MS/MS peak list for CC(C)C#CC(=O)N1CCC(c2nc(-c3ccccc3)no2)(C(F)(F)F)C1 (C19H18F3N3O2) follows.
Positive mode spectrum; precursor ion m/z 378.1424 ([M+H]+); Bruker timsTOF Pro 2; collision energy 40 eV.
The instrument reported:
| Peak | m/e | relative abundance % | Ion |
| :--- | :--- | :--- | :--- |
| 1 | 65.0386 | 16 | C5H5+ |
| 2 | 67.0544 | 53 | C5H7+ |
| 3 | 77.0386 | 2 | C6H5+ |
| 4 | 95.0494 | 100 | C6H7O+ |
| 5 | 145.0404 | 9 |  |
| 6 | 146.0420 | 16 |  |
| 7 | 166.0480 | 13 | C6H7F3NO+ |
Ion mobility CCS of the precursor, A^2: 191.0
